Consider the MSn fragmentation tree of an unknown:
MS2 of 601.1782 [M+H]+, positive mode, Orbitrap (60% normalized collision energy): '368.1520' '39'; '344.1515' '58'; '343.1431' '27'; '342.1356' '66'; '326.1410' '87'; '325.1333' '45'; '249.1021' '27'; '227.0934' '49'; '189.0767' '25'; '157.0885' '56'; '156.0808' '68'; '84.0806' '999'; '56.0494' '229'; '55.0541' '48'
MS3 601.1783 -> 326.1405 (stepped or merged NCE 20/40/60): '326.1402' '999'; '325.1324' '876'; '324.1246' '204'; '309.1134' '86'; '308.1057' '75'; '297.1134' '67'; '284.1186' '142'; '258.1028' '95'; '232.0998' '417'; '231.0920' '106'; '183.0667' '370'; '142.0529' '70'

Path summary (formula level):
C31H30ClN6O3S+ -(C11H14ClNO3S)-> C20H16N5+
Formula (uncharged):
C31H29ClN6O3S
Chemical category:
Diazines / Pyrimidines and pyrimidine derivatives
Compound:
Kira8
Annotation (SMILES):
Cc1ccc2c(NS(=O)(=O)c3ccccc3Cl)cccc2c1Oc1ncccc1-c1ccnc(NC2CCCNC2)n1
